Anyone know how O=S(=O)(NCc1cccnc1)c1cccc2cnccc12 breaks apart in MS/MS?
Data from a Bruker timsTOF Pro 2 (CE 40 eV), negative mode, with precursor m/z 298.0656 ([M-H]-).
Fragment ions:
63.962, 3
64.969, 7
78.034, 30
128.050, 100
130.066, 12
141.045, 6
144.046, 22
147.015, 8
154.053, 4
171.023, 4
175.010, 11
192.011, 4
